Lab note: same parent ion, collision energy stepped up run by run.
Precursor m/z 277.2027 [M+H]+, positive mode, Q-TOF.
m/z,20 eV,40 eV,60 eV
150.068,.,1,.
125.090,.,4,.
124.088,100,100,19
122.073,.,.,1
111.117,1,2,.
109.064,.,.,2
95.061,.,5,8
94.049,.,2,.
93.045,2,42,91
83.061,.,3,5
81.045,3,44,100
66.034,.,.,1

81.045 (C4H5N2+) becomes the base peak at high energy, while 124.088 (C6H10N3+) holds that role at low energy.
Candidate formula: C15H24N4O. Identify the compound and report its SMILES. CC1CCCC(C)C1NC(=O)N(C)Cc1cnccn1.
